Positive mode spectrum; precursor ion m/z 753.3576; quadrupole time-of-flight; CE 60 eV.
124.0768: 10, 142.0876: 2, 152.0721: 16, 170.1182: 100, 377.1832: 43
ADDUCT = [2M+H]+
FORMULA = C18H24N4O5
FRAGMENTS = 170.1182 C9H16NO2+, 152.0721 C8H10NO2+, 124.0768 C7H10NO+
SMILES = C(C)OC(=O)C1CCCN(CC(=O)Nc2cc(C(N)=O)cc(C(N)=O)c2)C1
